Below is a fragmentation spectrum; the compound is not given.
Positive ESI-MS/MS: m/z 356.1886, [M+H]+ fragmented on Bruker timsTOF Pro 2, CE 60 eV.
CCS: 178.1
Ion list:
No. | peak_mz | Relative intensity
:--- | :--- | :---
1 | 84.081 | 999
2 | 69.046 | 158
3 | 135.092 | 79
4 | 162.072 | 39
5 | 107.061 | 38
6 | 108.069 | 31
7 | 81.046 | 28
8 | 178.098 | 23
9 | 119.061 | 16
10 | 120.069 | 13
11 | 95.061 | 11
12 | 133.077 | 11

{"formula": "C19H22FN5O", "smiles": "Fc1ccc2c(CCNC(=O)N3CCCCC3c3ncc[nH]3)c[nH]c2c1"}
